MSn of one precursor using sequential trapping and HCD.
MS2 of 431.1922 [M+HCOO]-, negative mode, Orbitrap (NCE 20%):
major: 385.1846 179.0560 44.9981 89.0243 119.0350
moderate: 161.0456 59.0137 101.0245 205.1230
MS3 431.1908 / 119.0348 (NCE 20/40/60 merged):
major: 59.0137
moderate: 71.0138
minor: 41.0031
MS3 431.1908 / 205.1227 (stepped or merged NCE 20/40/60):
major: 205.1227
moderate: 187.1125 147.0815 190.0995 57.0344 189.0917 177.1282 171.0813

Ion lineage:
C20H31O10-, minus C16H24O6 gives C4H7O4-
C20H31O10-, minus C7H14O8 gives C13H17O2-
1. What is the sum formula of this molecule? C19H30O8
2. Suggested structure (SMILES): CC1=CC(=O)CC(C)(C)C1C=CC(CO)OC1OC(CO)C(O)C(O)C1O
3. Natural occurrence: Opuntia ficus-indica
